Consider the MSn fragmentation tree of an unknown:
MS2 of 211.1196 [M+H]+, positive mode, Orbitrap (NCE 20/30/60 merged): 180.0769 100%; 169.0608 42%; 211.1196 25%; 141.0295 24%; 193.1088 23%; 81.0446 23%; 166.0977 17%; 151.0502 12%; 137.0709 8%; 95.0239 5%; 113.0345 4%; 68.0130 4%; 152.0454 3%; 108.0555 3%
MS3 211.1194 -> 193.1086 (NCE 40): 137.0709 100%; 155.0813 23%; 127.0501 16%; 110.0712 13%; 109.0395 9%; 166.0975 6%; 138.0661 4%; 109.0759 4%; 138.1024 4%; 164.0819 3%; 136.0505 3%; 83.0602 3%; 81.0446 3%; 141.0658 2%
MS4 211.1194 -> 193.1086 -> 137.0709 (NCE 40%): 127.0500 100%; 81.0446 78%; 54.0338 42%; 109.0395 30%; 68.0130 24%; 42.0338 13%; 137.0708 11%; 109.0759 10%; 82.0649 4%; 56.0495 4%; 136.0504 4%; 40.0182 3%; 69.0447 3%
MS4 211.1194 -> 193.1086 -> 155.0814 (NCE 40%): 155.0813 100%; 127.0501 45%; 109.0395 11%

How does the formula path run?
C9H15N4O2+ -(H2O)-> C9H13N4O+ -(C2H4N2)-> C7H9N2O+
{"formula": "C9H14N4O2", "class": "Carboxylic acids and derivatives / Carboxylic acid derivatives", "name": "Etimizol", "smiles": "CCn1cnc(C(=O)NC)c1C(=O)NC"}
